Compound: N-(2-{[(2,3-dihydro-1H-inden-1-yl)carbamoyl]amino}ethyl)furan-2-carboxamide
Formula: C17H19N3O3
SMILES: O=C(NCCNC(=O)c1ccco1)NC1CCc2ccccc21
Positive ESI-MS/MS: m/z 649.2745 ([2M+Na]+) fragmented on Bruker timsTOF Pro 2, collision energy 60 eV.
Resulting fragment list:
mass=177.065;height=2
mass=203.044;height=10
mass=214.099;height=4
mass=336.132;height=100
